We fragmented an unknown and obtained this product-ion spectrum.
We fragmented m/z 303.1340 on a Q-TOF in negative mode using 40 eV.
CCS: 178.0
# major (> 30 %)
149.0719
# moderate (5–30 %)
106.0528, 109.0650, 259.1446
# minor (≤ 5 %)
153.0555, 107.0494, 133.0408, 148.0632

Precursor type [M-H]-; M(neutral) = 303.1340 + 1.0073 = 304.1413 Da.
Elemental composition C16H20N2O4 (-3.4 ppm, RDBE 8), picked from 31 formulas within 10 ppm.
Fragment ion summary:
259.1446 C15H19N2O2-, loss of carbon dioxide (CO2)
153.0555 C8H9O3-, loss of C8H10N2O
149.0719 C8H9N2O-, loss of C8H10O3
109.0650 C7H9O-, loss of C9H10N2O3
107.0494 C7H7O-, loss of C9H12N2O3
Substructure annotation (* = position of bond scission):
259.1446 *C1(CC(=O)Nc2ccc(NC(C)=O)cc2)CCCC1
153.0555 *C(=O)CC1(C(=O)O)CCCC1
149.0719 *Nc1ccc(NC(C)=O)cc1
On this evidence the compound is 1-{[(4-acetamidophenyl)carbamoyl]methyl}cyclopentane-1-carboxylic acid (C16H20N2O4), SMILES CC(=O)Nc1ccc(NC(=O)CC2(C(=O)O)CCCC2)cc1.
